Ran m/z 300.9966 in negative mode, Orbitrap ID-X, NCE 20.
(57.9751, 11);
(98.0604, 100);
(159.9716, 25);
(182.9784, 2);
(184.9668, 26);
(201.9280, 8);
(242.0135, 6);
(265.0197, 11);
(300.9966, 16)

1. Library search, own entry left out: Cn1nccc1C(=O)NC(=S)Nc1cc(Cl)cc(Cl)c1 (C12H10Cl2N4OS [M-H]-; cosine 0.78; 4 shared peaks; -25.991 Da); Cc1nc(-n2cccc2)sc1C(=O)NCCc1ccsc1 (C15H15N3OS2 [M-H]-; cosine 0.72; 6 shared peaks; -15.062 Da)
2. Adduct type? [M-H]-
3. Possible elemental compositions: C16H8F2S2 (+1.1 ppm), C12H12Cl2N2OS (-2.9 ppm), C12H7N4O2PS (+3.8 ppm), C7H9ClF2N4O3S (-4.4 ppm); 38 CHNOPSFCl formulas within 5 ppm
4. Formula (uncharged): C12H12Cl2N2OS
5. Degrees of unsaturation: 7
6. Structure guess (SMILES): O=C(NC(=S)Nc1ccc(Cl)cc1Cl)C1CCC1
